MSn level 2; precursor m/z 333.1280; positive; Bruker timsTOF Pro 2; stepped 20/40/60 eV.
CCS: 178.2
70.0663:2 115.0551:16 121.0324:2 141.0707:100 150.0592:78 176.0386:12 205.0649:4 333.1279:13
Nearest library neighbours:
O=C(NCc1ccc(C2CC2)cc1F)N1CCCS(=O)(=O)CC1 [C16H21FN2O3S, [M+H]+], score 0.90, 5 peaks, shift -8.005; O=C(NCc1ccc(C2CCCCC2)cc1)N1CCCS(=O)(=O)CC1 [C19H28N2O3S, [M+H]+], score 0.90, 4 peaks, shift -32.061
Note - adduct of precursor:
[M+H]+
What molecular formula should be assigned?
C17H20N2O3S
Molecular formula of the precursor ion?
C17H21N2O3S+
Assigned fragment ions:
176.0386 C6H10NO3S+, 150.0592 C5H12NO2S+, 141.0707 C11H9+
Connectivity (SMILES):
CS(=O)(=O)C1CCN(C(=O)NCc2ccc3ccccc3c2)C1
